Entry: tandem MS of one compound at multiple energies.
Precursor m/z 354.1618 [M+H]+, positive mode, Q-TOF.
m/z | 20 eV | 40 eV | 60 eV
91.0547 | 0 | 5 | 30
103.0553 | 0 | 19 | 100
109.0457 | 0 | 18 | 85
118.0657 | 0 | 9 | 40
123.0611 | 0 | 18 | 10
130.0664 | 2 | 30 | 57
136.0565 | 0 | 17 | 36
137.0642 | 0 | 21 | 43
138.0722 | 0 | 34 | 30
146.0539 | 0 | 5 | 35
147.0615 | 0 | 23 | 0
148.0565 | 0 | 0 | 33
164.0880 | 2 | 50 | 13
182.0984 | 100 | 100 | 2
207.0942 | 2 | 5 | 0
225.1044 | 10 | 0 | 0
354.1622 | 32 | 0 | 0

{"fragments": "225.1044 C11H14FN2O2+; 182.0984 C10H13FNO+; 164.0880 C10H11FN+; 148.0565 C9H7FN+; 147.0615 C10H8F+; 146.0539 C10H7F+; 138.0722 C8H9FN+; 137.0642 C8H8FN+", "formula": "C20H20FN3O2", "smiles": "CC(NC(=O)N1CCOC(c2cccc(F)c2)C1)c1cccc(C#N)c1"}
